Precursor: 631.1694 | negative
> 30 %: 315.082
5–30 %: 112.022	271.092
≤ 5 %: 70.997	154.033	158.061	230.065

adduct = [2M-H]-
formula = C16H16N2O3S
smiles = Cc1nc(C)c(C(=O)N2CC(CC(=O)O)c3ccccc32)s1
instrument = Bruker timsTOF Pro 2
collision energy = 20/40/60 eV combined
ccs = 240.6
